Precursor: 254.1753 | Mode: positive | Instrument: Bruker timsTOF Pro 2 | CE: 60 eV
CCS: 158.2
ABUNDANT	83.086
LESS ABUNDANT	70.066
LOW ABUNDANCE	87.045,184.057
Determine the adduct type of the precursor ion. [M+H]+
Formula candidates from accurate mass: C14H23NO3 (+0.9 ppm), C11H24FNO4 (-3.6 ppm), C9H24ClN5O (+4.3 ppm); 8 CHNOPSFCl formulas within 10 ppm
Determine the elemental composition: C14H23NO3
Product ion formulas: 87.045 C4H7O2+; 83.086 C6H11+; 70.066 C4H8N+
Assigned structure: CC(CN(C(=O)C1CCCCC1)C1CC1)C(=O)O
